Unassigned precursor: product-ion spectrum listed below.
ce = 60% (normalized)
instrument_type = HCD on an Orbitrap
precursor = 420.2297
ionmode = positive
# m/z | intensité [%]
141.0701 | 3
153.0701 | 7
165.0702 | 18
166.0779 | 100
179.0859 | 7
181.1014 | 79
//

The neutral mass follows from [M+H]+ as 420.2297 - 1.0073 = 419.2224 Da.
Of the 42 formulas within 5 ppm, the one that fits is C25H29N3O3 (+3.7 ppm, RDBE 13).
Candidate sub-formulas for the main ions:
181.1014 C14H13+, loss of C11H17N3O3
179.0859 C14H11+, loss of C11H19N3O3
166.0779 C13H10+, loss of C12H20N3O3
165.0702 C13H9+, loss of C12H21N3O3
153.0701 C12H9+, loss of C13H21N3O3
Identify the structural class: Benzene and substituted derivatives / Biphenyls and derivatives
The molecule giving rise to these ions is COc1nc(OCc2cccc(-c3ccccc3)c2C)ccc1CNCCNC(C)=O (C25H29N3O3).
